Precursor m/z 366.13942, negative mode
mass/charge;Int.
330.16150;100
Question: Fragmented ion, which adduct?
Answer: [M+Cl]-
Question: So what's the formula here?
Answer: C18H22FN3O2
Question: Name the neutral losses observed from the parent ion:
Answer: ClH (hydrogen chloride) to 330.16150
Question: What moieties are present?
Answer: methoxy; benzene ring; pyrimidine; aryl fluoride
Question: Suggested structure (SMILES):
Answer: c1cc2c(NC3CCOC4(CCCC4)C3)ncnc2c(F)c1OC
Question: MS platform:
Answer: Orbitrap ID-X
Question: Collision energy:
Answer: 20% (normalized)
